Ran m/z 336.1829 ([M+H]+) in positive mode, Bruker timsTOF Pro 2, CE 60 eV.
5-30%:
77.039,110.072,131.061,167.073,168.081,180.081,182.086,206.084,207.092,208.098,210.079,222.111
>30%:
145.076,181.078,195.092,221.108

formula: C19H21N5O
groups: amide, aniline nitrogen, benzene ring
smiles: N(C)(c1ccccc1)c1ccccc1NC(=O)CCCn1cncn1
name: N-{2-[methyl(phenyl)amino]phenyl}-4-(1H-1,2,4-triazol-1-yl)butanamide
